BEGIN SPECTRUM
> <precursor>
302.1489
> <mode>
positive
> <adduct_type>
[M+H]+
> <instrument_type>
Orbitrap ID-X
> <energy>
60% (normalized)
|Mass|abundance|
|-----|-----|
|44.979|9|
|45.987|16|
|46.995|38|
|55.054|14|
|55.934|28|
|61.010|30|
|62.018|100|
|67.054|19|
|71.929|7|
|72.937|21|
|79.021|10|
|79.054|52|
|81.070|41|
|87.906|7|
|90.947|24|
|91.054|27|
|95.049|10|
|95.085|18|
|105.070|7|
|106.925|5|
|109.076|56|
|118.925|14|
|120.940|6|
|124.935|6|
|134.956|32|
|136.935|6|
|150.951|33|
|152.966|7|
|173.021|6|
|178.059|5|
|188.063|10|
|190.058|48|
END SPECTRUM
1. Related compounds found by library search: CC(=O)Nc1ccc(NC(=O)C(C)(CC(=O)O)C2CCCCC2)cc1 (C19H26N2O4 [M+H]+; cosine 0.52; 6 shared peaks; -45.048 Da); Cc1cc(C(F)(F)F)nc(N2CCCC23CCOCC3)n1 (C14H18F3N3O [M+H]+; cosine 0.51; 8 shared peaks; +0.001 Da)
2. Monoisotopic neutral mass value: 301.1426
3. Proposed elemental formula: C16H19N3O3
4. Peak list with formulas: 109.076 C6H9N2+, 105.070 C8H9+, 95.049 C6H7O+, 91.054 C7H7+, 79.054 C6H7+, 55.054 C4H7+
5. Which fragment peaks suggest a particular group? 91.054 = benzyl/tropylium
6. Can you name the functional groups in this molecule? carboxylic acid, tertiary amine, benzene ring, pyrazole
7. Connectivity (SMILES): Cc1cn(C)nc1CN1CCOc2c(cccc2C(=O)O)C1
